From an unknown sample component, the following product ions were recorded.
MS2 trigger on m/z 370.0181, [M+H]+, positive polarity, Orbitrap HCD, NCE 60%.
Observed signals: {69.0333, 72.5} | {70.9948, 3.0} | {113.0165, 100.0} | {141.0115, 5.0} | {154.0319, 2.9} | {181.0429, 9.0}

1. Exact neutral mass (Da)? 369.0106
2. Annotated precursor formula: C15H14Cl2N3O2S+
3. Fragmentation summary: 181.0429 C8H9N2OS+, 113.0165 C4H5N2S+, 69.0333 C4H5O+
4. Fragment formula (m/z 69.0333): C4H5O+
5. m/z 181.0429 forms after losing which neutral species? C7H5Cl2NO
6. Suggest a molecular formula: C15H13Cl2N3O2S
7. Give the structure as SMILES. O=C(Cc1csc(NC(=O)C2CC2)n1)Nc1ccc(Cl)c(Cl)c1
